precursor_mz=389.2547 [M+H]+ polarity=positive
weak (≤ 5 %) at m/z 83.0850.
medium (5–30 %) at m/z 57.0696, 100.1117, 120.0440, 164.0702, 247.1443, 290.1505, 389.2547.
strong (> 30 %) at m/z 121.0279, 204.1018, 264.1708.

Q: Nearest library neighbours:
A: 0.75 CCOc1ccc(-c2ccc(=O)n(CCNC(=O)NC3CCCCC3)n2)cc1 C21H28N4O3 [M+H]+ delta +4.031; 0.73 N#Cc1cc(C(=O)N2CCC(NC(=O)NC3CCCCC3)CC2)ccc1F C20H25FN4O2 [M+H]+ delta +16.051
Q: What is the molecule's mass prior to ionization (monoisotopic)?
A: 388.2474
Q: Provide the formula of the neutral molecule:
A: C21H32N4O3
Q: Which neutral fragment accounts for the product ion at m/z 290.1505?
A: C6H13N
Q: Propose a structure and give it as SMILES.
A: CC(C)(C)C(=O)Nc1ccc(C(=O)NCCNC(=O)NC2CCCCC2)cc1
Q: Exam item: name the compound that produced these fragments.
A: N-(2-(3-cyclohexylureido)ethyl)-4-pivalamidobenzamide
Q: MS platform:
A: Orbitrap ID-X
Q: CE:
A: NCE 15/20/60 merged
